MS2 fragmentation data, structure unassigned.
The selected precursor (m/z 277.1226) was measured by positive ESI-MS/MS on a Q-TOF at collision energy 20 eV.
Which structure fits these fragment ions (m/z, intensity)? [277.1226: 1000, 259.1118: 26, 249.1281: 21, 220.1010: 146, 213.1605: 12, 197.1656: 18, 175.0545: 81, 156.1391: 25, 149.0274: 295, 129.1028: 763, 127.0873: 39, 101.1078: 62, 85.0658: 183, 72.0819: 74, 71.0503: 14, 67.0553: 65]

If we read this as [M+H]+, the neutral should be 277.1226 - 1.0073 = 276.1153 Da.
How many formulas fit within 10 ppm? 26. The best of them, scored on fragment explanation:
C9H14F2N6O2 +2.5 ppm, 79%
C11H20N2O4S +3.4 ppm, 82%
C12H13FN6O +6.7 ppm, 77%
Fragment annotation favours C11H20N2O4S, with a +3.4 ppm error and RDBE of 3.
Annotated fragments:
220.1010 C9H18NO3S+, loss of C2H3NO
175.0545 C6H11N2O2S+, loss of C5H10O2
149.0274 C5H9O3S+, loss of C6H12N2O
129.1028 C6H13N2O+, loss of C5H8O3S
127.0873 C6H11N2O+, loss of C5H10O3S
101.1078 C5H13N2+, loss of C6H8O4S
85.0658 C5H9O+, loss of C6H12N2O3S
72.0819 C4H10N+, loss of C7H11NO4S; valine immonium
67.0553 C5H7+, loss of C6H14N2O4S
Cleaved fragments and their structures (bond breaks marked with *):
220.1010 *C(NS(=O)(=O)CC1CCCO1)C(*)(C)C
149.0274 *S(=O)(=O)CC1CCCO1
129.1028 *NC1C(=O)NCC1(C)C
127.0873 *NC1C(=O)NCC1(C)C
We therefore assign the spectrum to C1CCOC1CS(=O)(=O)NC1C(=O)NCC1(C)C, a compound of formula C11H20N2O4S.
Can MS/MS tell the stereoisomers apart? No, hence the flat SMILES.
